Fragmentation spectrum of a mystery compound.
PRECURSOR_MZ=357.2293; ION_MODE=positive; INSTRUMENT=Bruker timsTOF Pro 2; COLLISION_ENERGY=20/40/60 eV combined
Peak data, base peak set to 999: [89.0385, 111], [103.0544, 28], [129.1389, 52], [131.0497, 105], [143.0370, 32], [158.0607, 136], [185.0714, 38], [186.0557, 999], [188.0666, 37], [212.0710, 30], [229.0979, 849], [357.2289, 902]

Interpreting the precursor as [M+H]+ gives M = 357.2293 - 1.0073, i.e. 356.2220 Da.
The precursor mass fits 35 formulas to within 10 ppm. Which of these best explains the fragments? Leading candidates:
C13H28N10S +0.3 ppm, 84%
C12H30ClFN8O +1.4 ppm, 85%
C11H30FN8O2P +1.9 ppm, 91%
C20H28N4O2 +2.2 ppm, 98%
C20H28N4O2 (+2.2 ppm, RDBE 9) gives the best fit to the product ions.
Reading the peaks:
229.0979 C13H13N2O2+, loss of C7H16N2
186.0557 C11H8NO2+, loss of C9H21N3
185.0714 C11H9N2O+, loss of C9H20N2O
158.0607 C10H8NO+, loss of C10H21N3O
129.1389 C7H17N2+, loss of C13H12N2O2
Likely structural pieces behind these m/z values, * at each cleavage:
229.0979 *CCNC(=O)c1cn(C)c(=O)c2ccccc12
186.0557 *C(=O)c1cn(C)c(=O)c2ccccc12
158.0607 *c1cn(C)c(=O)c2ccccc12
129.1389 *N1CCN(C)C(C)(C)C1
Verdict: CN1CCN(CCNC(=O)c2cn(C)c(=O)c3ccccc23)CC1(C)C (formula C20H28N4O2).
